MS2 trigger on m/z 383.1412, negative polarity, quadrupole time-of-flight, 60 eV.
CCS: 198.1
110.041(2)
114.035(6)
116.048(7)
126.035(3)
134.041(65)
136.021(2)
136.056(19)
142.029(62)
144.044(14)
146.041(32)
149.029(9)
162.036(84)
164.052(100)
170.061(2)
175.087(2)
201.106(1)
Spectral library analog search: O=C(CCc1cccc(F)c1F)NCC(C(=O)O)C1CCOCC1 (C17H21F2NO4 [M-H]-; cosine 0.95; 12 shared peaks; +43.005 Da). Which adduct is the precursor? [M-H]-. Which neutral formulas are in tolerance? C21H21FN2O4 (-0.2 ppm), C14H30ClN4O2PS (-8.0 ppm), C16H19F3N6O2 (-9.6 ppm); 111 CHNOPSFCl formulas within 10 ppm. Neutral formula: C21H21FN2O4. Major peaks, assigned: 164.052 C9H7FNO-, 162.036 C9H5FNO-, 149.029 C8H4FNO-, 146.041 C9H5FN-, 144.044 C9H6NO-, 142.029 C9H4NO-, 136.056 C8H7FN-, 134.041 C8H5FN-. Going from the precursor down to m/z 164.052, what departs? C12H13NO3. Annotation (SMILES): CN(Cc1ccc(C(=O)O)cc1)C(=O)CCN1C(=O)CCc2cc(F)ccc21.
